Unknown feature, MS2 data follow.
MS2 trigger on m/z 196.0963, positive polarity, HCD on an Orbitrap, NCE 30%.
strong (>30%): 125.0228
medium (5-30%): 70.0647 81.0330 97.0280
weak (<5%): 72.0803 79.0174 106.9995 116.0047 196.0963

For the [M+H]+ case the neutral comes to 196.0963 - 1.0073 = 195.0890 Da.
Filtering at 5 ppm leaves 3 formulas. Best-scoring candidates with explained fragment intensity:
C8H15F2NS -1.6 ppm, 81%
C5H14ClN5O +1.7 ppm, 87%
C10H13NO3 -2.7 ppm, 96%
The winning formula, C10H13NO3, shows a -2.7 ppm deviation and RDBE 5.
Can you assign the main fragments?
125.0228 C6H5O3+, loss of pyrrolidine (C4H9N)
97.0280 C5H5O2+, loss of C5H9NO
81.0330 C5H5O+, loss of C5H9NO2
79.0174 C5H3O+, loss of C5H11NO2
70.0647 C4H8N+, loss of C6H6O3; pyrrolinium (proline/pyrrolidine immonium)
The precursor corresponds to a C10H13NO3 species with structure O=C(O)c1ccc(CN2CCCC2)o1.
